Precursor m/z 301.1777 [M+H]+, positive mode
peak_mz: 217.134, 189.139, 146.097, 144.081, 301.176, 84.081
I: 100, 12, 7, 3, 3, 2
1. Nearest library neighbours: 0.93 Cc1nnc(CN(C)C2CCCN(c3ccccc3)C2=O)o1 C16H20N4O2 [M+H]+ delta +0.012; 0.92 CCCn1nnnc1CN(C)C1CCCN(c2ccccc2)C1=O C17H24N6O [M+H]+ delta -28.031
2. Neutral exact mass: 300.1699
3. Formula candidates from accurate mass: C15H20N6O (+1.9 ppm), C10H20F4N6 (+6.2 ppm), C17H26F2S (-6.3 ppm); 22 CHNOPSFCl formulas within 10 ppm
4. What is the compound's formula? C15H20N6O
5. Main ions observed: 217.134 C13H17N2O+, 189.139 C12H17N2+, 146.097 C10H12N+
6. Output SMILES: CN(Cc1nnnn1C)C1CCCN(c2ccccc2)C1=O
7. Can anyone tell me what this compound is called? 3-{methyl[(1-methyl-1H-1,2,3,4-tetrazol-5-yl)methyl]amino}-1-phenylpiperidin-2-one
8. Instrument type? Bruker timsTOF Pro 2
9. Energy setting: 20 eV
10. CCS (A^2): 169.7
